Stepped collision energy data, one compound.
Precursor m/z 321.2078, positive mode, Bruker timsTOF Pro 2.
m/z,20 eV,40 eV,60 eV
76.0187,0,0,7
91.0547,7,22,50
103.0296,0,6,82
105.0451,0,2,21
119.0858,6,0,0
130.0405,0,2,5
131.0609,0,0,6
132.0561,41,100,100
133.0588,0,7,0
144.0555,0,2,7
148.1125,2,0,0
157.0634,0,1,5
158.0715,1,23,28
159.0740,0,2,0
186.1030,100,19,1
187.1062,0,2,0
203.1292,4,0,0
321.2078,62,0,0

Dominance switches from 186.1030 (C11H12N3+) to 132.0561 (C7H6N3+) across the collision energy range.
Question: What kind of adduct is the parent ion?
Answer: [M+H]+
Question: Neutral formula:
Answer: C20H24N4
Question: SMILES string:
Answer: C(C)(CNC1CCN(c2ccc(C#N)cn2)CC1)c1ccccc1
